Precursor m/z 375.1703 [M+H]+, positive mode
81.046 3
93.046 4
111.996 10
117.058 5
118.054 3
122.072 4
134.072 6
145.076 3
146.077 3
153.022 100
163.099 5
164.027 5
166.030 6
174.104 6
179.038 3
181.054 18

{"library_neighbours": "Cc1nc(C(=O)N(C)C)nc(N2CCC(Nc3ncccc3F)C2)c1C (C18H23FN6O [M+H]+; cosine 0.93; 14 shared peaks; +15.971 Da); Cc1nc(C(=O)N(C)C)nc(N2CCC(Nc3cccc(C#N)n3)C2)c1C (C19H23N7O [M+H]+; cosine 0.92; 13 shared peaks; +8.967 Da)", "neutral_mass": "374.1622", "candidate_formulas": "C15H26N4O5S (+1.7 ppm), C18H23ClN6O (+2.2 ppm), C14H28ClFN2O6 (+2.8 ppm), C11H28ClN6O4P (+8.6 ppm); 92 CHNOPSFCl formulas within 10 ppm", "formula": "C18H23ClN6O", "precursor_ion": "C18H24ClN6O+", "fragments": "181.054 C9H10ClN2+, 164.027 C9H7ClN+, 153.022 C7H6ClN2+, 134.072 C7H8N3+, 122.072 C6H8N3+, 117.058 C8H7N+, 111.996 C5H3ClN+, 93.046 C5H5N2+", "smiles": "Cc1nc(C(=O)N(C)C)nc(N2CCC(Nc3ccc(Cl)cn3)C2)c1C", "instrument": "Bruker timsTOF Pro 2", "collision_energy": "60 eV", "ccs": "188.6"}
